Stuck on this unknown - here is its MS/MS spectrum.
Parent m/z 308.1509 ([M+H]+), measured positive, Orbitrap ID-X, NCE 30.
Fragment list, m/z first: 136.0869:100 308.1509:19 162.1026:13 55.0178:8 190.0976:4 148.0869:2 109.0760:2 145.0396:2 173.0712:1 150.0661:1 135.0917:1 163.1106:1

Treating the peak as [M+H]+ leaves a neutral of 308.1509 - 1.0073 = 307.1436 Da.
Got 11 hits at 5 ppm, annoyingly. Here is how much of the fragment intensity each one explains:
C17H17N5O +1.0 ppm, 100%
C14H18FN5O2 -2.7 ppm, 100%
C15H22N3O2P -4.4 ppm, 100%
Fragment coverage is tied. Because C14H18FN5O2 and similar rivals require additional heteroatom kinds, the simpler C17H17N5O is chosen (+1.0 ppm; RDBE 12).
Top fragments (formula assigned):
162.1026 C9H12N3+, loss of C8H6N2O
136.0869 C7H10N3+, loss of C10H8N2O
Compound: Cc1cnc(C)c(N2CC(c3nc(-c4ccccc4)no3)C2)n1; Formula: C17H17N5O
Some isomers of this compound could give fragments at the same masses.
